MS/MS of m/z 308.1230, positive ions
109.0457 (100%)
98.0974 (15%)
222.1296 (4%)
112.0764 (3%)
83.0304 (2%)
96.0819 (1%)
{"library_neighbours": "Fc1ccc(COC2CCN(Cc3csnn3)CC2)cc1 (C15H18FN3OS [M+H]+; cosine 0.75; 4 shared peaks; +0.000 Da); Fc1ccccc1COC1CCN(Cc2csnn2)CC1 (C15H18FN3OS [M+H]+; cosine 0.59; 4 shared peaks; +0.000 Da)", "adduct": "[M+H]+", "neutral_mass": "307.1155", "formula": "C15H18FN3OS", "rdbe": "8", "smiles": "Fc1ccccc1COC1CCN(Cc2nncs2)CC1", "instrument": "Bruker timsTOF Pro 2", "collision_energy": "40 eV", "ccs": "166.7"}
